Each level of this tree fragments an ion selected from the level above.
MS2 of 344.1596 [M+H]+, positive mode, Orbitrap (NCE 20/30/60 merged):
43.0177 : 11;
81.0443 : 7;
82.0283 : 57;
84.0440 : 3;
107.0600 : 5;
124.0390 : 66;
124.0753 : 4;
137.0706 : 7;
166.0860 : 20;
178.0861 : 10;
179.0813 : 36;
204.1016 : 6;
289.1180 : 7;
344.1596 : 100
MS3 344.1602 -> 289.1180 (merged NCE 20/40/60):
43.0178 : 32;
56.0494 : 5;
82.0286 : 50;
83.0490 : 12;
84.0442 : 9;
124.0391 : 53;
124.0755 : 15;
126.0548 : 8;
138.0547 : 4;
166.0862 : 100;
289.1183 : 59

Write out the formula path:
C18H22N3O4+ -(C3H5N)-> C15H17N2O4+
Question: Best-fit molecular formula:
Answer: C18H21N3O4
Question: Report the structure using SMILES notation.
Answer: Cc1noc(C)c1C(=O)N1CC(Oc2cc(C)n(C3CC3)c(=O)c2)C1
